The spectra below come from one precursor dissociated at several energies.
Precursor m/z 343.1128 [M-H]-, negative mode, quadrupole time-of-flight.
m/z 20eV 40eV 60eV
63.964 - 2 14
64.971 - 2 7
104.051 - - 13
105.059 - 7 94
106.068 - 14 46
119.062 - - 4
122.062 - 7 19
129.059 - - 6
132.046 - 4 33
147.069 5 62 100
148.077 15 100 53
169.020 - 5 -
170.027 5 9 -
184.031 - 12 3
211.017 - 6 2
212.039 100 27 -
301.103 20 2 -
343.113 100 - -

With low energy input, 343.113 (C18H19N2O3S-) is the prominent product ion; with high energy input, 147.069 (C9H9NO-) is.
- Which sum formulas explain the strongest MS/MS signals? 301.103 C16H17N2O2S-; 212.039 C9H10NO3S-; 184.031 C7H8N2O2S-; 148.077 C9H10NO-; 147.069 C9H9NO-; 132.046 C8H6NO-; 106.068 C7H8N-; 105.059 C7H7N-
- Which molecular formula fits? C18H20N2O3S
- Propose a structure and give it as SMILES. O=S(=O)(NC1CC1c1ccccc1)c1ccc(C)c(NC(C)=O)c1
